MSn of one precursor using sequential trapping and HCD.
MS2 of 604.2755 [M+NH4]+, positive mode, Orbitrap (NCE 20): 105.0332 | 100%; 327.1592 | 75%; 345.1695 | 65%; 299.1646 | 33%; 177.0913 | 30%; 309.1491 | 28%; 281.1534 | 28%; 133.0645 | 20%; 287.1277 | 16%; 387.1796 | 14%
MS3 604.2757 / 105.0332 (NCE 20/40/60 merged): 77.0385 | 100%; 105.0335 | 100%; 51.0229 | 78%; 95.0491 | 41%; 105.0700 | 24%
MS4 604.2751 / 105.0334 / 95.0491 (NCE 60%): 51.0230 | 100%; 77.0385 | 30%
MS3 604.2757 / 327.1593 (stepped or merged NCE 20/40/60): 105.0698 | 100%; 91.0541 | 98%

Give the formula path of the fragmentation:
C31H42NO11+, minus C24H37NO10 gives C7H5O+
C31H42NO11+, minus C11H19NO7 gives C20H23O4+
- So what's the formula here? C31H38O11
- Class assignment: Lipids and lipid-like molecules > Prenol lipids > Diterpenoids
- SMILES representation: C12CC(O)C3(C)C(=O)C(OC(C)=O)C4=C(C)C(O)CC(O)(C(OC(=O)c5ccccc5)C3C1(OC(C)=O)CO2)C4(C)C
- Identified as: Baccatin III
